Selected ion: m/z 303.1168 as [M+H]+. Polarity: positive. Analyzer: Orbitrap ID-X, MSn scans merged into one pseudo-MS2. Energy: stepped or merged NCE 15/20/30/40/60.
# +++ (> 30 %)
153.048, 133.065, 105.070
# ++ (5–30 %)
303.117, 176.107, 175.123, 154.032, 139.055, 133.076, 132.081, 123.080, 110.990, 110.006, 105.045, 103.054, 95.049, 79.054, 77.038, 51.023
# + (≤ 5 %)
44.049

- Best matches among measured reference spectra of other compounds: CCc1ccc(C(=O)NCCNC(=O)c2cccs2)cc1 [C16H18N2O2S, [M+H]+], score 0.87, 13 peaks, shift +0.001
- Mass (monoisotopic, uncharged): 302.1089
- From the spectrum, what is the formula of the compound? C16H18N2O2S
- Label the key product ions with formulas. 175.123 C11H15N2+, 153.048 C7H9N2S+, 133.065 C9H9O+, 110.990 C5H3OS+, 110.006 C5H4NS+, 105.070 C8H9+, 103.054 C8H7+, 77.038 C6H5+
- Indicative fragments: 77.038 = phenyl
- Determine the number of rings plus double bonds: 9
- Report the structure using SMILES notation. Cc1ccc(C(=O)NCCNC(=O)c2cccs2)cc1C
